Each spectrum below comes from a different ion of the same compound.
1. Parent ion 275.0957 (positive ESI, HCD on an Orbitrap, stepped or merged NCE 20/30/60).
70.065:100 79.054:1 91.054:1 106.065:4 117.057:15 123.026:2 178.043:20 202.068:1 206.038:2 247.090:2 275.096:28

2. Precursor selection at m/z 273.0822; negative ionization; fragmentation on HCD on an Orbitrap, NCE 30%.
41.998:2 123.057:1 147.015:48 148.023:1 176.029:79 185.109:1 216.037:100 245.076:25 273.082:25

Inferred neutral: 274.0884 from 275.0957 as [M+H]+; 274.0895 from 273.0822 as [M-H]-
FORMULA: C13H14N4OS
FRAGMENTS: from the [M-H]- precursor, 245.076 C13H13N2OS-, 216.037 C11H8N2OS-, 176.029 C8H6N3S-
SMILES: O=C(Nc1snnc1-c1ccccc1)C1CCCN1
